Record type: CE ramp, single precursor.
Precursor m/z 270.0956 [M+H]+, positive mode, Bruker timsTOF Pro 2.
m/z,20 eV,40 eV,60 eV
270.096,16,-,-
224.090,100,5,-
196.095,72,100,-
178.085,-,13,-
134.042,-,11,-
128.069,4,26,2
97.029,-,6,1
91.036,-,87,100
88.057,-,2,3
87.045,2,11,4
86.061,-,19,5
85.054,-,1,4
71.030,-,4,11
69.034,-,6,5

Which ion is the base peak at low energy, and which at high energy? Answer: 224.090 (C9H13F3NO2+) and 91.036 (C4H5F2+), respectively.
{"fragments": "224.090 C9H13F3NO2+, 196.095 C8H13F3NO+, 178.085 C8H11F3N+, 134.042 C5H6F2NO+, 128.069 C4H9F3N+, 91.036 C4H5F2+, 87.045 C4H7O2+, 86.061 C4H8NO+", "formula": "C10H14F3NO4", "smiles": "O=C(O)C1CCC(C(=O)NCCCC(F)(F)F)O1", "name": "5-[(4,4,4-trifluorobutyl)carbamoyl]oxolane-2-carboxylic acid"}
